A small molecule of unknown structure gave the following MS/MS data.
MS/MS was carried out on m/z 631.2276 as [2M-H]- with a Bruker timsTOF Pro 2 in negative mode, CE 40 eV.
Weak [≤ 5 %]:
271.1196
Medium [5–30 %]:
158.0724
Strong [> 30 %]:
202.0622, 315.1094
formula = C15H16N4O4
smiles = Cc1cc(-n2cncn2)ccc1C(=O)N1CCOCC1C(=O)O
